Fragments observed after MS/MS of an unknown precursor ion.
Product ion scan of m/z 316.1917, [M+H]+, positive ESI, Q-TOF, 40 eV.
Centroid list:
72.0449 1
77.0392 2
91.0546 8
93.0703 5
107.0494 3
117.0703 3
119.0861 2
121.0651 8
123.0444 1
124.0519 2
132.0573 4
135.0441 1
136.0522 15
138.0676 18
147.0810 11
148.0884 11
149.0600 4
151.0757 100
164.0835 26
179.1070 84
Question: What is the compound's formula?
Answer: C19H25NO3
Question: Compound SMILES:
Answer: COc1ccc(CC(C)NC(=O)C2CC3C=CC2C3)cc1OC
